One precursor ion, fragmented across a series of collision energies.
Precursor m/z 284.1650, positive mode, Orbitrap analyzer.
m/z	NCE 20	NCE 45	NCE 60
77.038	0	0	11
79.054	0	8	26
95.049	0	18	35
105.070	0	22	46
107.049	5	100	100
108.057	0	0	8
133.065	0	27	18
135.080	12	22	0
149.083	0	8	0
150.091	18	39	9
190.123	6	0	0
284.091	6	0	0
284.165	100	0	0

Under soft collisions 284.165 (C18H22NO2+) leads; under hard collisions 107.049 (C7H7O+) leads.
Adduct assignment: [M+H-H2O]+
For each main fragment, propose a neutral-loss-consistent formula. 150.091 C9H12NO+; 135.080 C9H11O+; 133.065 C9H9O+; 107.049 C7H7O+; 105.070 C8H9+; 95.049 C6H7O+; 79.054 C6H7+; 77.038 C6H5+
Candidate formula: C18H23NO3
What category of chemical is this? Benzenoids > Benzene and substituted derivatives > Phenylpropanes
Identity: isoxsuprine
Output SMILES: CC(COc1ccccc1)NC(C)C(O)c1ccc(O)cc1
